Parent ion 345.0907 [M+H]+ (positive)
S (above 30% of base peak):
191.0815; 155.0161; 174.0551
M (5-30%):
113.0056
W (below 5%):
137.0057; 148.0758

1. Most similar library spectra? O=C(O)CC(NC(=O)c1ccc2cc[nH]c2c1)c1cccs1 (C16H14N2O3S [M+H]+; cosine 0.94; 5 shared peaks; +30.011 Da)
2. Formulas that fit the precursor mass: C17H16N2O4S (+1.0 ppm), C9H16Cl2F2N8 (-2.6 ppm), C10H10F6N6O (+4.1 ppm), C18H17FN2S2 (+5.0 ppm); 51 CHNOPSFCl formulas within 5 ppm
3. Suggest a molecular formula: C17H16N2O4S
4. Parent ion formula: C17H17N2O4S+
5. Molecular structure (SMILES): O=C(O)CC(NC(=O)c1ccc2c(c1)CCC(=O)N2)c1cccs1
6. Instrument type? Orbitrap ID-X
7. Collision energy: NCE 20%
